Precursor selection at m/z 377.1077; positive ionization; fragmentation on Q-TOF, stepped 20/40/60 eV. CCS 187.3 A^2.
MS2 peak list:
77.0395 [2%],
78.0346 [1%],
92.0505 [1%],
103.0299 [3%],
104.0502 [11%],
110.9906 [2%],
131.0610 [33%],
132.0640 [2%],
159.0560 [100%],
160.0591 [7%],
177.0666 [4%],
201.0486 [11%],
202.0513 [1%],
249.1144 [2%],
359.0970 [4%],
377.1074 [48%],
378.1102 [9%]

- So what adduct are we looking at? [M+H]+
- Neutral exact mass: 376.0994
- Precursor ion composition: C20H17N4O2S+
- Fragment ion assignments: 359.0970 C20H15N4OS+, 201.0486 C11H9N2S+, 159.0560 C9H7N2O+, 131.0610 C8H7N2+, 104.0502 C7H6N+
- What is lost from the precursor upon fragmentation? H2O (water) to 359.0970
- Anyone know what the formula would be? C20H16N4O2S
- Annotation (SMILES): N(C(=O)c1cn2c(C)cccc2n1)c1cccc(NC(=O)c2cccs2)c1
